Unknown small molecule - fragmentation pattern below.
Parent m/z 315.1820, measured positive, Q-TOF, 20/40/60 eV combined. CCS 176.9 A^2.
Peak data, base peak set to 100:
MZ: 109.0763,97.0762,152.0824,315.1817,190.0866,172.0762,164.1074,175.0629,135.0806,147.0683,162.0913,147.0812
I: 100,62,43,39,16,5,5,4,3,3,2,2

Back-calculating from [M+H]+, 315.1820 - 1.0073 yields a neutral mass of 314.1747 Da.
Formula: C17H22N4O2, +1.4 ppm, RDBE 9 (one of 28 candidates at 10 ppm).
Explained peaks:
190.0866 C11H12NO2+, loss of C6H11N3
172.0762 C11H10NO+, loss of C6H13N3O
164.1074 C10H14NO+, loss of C7H9N3O
152.0824 C7H10N3O+, loss of C10H13NO
135.0806 C9H11O+, loss of C8H12N4O
109.0763 C6H9N2+, loss of C11H14N2O2
97.0762 C5H9N2+, loss of C12H14N2O2
Structural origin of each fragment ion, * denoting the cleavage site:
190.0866 *C(=O)N1CCc2ccc(OC)cc2C1
164.1074 *N1CCc2ccc(OC)cc2C1
152.0824 *C(=O)NCc1cnn(C)c1C
109.0763 *Cc1cnn(C)c1C
Best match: N-[(1,5-dimethyl-1H-pyrazol-4-yl)methyl]-7-methoxy-1,2,3,4-tetrahydroisoquinoline-2-carboxamide (C17H22N4O2), SMILES COc1ccc2c(c1)CN(C(=O)NCc1cnn(C)c1C)CC2
